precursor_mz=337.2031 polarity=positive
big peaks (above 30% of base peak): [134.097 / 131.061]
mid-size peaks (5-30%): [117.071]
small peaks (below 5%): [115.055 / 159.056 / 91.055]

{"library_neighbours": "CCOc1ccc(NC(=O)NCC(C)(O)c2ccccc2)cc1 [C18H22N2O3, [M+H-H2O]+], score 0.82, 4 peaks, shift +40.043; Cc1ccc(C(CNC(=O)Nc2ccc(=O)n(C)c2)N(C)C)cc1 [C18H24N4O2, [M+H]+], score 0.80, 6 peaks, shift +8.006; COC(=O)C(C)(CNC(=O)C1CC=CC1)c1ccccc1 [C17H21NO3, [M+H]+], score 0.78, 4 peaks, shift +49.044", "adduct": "[M+H]+", "formula": "C20H24N4O", "smiles": "CN(C)C(c1ccccc1)C(C)NC(=O)Cc1ccc2cn[nH]c2c1", "instrument": "Bruker timsTOF Pro 2", "collision_energy": "40 eV", "ccs": "181.3"}
